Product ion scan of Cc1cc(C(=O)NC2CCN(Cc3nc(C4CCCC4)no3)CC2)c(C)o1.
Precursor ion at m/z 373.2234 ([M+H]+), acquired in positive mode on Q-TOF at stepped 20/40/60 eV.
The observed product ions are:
High (30-100%) at m/z 123.045	235.146.
Mid (5-30%) at m/z 373.225	192.103.
Low (0-5%) at m/z 81.035.
